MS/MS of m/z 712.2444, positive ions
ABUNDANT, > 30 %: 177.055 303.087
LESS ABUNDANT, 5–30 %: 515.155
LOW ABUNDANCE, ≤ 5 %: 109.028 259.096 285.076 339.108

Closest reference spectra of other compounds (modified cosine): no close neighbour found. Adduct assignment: [M+NH4]+. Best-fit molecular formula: C32H38O17. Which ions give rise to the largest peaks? 515.155 C26H27O11+; 303.087 C16H15O6+; 177.055 C10H9O3+; 109.028 C6H5O2+. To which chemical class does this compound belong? Phenylpropanoids and polyketides > Cinnamic acids and derivatives > Hydroxycinnamic acids and derivatives. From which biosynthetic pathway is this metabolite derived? Shikimates and Phenylpropanoids; Phenylpropanoids (C6-C3); Cinnamic acids and derivatives. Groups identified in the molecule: ester; phenol; alcohol; methoxy; glycoside; benzene ring. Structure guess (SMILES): COc1cc(C=CC(=O)OCC2OC(CO)(OC3OC(CO)C(O)C(O)C3O)C(OC(=O)C=Cc3ccc(O)c(OC)c3)C2O)ccc1O. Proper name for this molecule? helonioside A. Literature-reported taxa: Smilax china, Smilax bracteata and others. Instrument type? Orbitrap ID-X. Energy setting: 20% (normalized).
